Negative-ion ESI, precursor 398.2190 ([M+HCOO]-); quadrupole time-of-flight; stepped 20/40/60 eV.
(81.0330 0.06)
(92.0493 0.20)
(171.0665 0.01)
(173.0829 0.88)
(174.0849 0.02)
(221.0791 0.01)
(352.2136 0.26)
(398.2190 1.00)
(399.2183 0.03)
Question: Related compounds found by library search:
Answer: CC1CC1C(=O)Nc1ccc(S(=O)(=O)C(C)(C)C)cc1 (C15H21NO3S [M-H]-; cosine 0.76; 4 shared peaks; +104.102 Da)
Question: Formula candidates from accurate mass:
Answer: C20H35NS2 (-0.8 ppm), C20H27N5O (-2.2 ppm), C13H32N5O4P (+4.5 ppm), C14H29F2N5O3 (-8.6 ppm), C15H27N7O3 (+9.2 ppm); 22 CHNOPSFCl formulas within 10 ppm
Question: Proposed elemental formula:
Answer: C20H27N5O
Question: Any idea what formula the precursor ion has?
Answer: C21H28N5O3-
Question: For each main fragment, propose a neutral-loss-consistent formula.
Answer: 352.2136 C20H26N5O-; 173.0829 C9H9N4-
Question: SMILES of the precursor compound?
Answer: CC1(C)C2CCC1(C)C(NC(=O)NCc1nncn1-c1ccccc1)C2
